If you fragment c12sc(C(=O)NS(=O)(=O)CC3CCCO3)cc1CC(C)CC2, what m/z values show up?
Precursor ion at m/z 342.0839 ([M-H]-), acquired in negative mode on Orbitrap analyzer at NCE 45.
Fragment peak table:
30-100% | 41.9985 [CNO-] 342.0840 [C15H20NO4S2-]
5-30% | 63.9625 [O2S-] 77.9656 [NO2S-] 117.0019 [C4H5O2S-] 151.0590 [C9H11S-] 194.0648 [C10H12NOS-]
0-5% | 64.9704 [HO2S-] 69.0347 [C4H5O-] 115.0404 147.0125 [C5H7O3S-] 147.0277 [C9H7S-] 257.0189 [C10H11NO3S2-]
